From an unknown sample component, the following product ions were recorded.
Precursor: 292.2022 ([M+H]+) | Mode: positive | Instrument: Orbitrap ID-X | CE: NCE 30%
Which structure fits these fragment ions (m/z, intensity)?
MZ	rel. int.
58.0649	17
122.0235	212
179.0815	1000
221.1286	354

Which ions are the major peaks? 221.1286 C12H17N2O2+; 179.0815 C9H11N2O2+; 122.0235 C6H4NO2+. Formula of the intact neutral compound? C16H25N3O2. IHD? 6. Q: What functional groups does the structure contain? amide; tertiary amine; pyridine. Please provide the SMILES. CC(C)Oc1ccc(C(=O)NCC(C)N(C)C2CC2)cn1.
